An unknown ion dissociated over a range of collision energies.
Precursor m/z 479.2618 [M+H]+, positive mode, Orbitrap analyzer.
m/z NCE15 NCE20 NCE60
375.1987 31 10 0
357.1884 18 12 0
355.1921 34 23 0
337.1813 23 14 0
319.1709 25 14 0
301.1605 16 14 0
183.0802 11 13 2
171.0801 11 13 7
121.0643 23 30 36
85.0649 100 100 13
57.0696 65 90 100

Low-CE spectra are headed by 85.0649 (C5H9O+); high-CE spectra are headed by 57.0696 (C4H9+).
Fragments	357.1884 C19H27F2O4+; 319.1709 C19H24FO3+; 171.0801 C12H11O+; 121.0643 C8H9O+; 85.0649 C5H9O+; 57.0696 C4H9+
Formula	C27H36F2O5
Class	Pregnane steroids
Smiles	CCCCC(=O)OCC(=O)C1C(C)CC2C3CC(F)C4=CC(=O)C=CC4(C)C3(F)C(O)CC21C
Name	diflucortolone valerate
